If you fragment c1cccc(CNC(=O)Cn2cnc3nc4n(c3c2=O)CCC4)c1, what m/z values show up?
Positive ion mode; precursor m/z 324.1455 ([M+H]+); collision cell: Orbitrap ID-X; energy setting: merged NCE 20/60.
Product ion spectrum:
324.145   100, 217.072   6, 203.056   17, 190.085   5, 189.077   9, 177.077   100, 161.082   10, 91.054   13
